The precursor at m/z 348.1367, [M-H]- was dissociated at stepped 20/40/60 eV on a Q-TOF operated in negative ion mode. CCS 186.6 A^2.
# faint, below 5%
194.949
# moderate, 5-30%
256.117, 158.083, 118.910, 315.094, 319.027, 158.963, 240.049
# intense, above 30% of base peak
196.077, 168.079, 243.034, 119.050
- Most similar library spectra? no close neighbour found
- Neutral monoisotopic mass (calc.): 349.1438
- Possible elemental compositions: C17H20FN3O4 (+0.6 ppm), C14H24ClF4NO2 (+2.3 ppm), C11H25ClFN3O6 (+6.8 ppm); 61 CHNOPSFCl formulas within 10 ppm
- Suggest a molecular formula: C17H20FN3O4
- Which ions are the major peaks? 196.077 C10H11FNO2-; 158.083 C7H12NO3-; 119.050 C8H7O-
- Suggested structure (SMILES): COc1ccc(CCC(=O)NC2COCC2Oc2cn[nH]c2)cc1F
